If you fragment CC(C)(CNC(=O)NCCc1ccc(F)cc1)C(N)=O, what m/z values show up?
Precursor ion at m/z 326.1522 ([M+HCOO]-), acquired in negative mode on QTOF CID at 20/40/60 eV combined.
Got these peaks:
86.060 36%; 115.087 100%; 158.092 25%; 280.146 78%
CCS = 188.2
